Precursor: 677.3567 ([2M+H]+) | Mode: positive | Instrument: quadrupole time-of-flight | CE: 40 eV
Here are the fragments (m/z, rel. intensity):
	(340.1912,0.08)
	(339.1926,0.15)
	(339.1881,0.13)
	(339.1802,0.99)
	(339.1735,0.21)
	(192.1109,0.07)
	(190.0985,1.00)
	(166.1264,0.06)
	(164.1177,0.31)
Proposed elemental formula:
C19H22N4O2
Rings/DBs:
11
Translate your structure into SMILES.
O=C(NC1CCN(c2ccccn2)C1)NC1c2ccccc2CC1O
